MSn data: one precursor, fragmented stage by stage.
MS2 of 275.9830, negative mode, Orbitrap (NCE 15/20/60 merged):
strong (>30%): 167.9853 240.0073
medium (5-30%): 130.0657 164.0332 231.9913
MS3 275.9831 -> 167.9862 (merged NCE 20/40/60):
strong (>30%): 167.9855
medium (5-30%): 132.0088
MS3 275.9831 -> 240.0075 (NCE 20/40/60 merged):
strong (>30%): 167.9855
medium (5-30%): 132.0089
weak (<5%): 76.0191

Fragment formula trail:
C10H8Cl2NO4- -(C3H5ClO2)-> C7H3ClNO2-
C10H8Cl2NO4- -(ClH)-> C10H7ClNO4-
{"adduct": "[M+Cl]-", "formula": "C10H8ClNO4", "smiles": "Clc1ccc2c(c1)oc(=O)n2CCC(=O)O"}
